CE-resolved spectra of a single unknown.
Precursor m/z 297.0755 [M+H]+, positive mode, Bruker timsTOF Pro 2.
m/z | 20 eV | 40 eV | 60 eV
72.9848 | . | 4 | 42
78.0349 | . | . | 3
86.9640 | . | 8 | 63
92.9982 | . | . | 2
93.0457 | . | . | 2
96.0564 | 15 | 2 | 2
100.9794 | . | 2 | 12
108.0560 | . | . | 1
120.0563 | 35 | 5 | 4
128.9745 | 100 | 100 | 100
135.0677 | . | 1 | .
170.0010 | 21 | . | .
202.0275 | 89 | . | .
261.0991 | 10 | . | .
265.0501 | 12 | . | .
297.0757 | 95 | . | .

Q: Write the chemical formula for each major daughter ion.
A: 265.0501 C11H10ClN4O2+; 261.0991 C12H13N4O3+; 202.0275 C8H9ClNO3+; 170.0010 C7H5ClNO2+; 128.9745 C5H2ClO2+; 120.0563 C6H6N3+; 100.9794 C4H2ClO+; 96.0564 C4H6N3+
Q: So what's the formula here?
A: C12H13ClN4O3
Q: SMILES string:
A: COC1CC(c2ncn[nH]2)N(C(=O)c2ccoc2Cl)C1
